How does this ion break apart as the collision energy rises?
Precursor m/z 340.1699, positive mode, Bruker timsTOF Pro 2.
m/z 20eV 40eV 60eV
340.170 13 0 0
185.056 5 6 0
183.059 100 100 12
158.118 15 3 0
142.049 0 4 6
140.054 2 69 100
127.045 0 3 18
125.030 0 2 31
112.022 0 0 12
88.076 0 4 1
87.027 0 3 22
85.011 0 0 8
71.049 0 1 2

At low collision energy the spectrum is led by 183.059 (C8H11N2OS+); at high energy, 140.054 (C7H10NS+) takes over.
Question: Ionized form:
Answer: [M+H]+
Question: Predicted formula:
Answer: C16H25N3O3S
Question: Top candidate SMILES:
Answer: CCc1cnc(CCNC(=O)N2CC(C)OC3(CCOC3)C2)s1
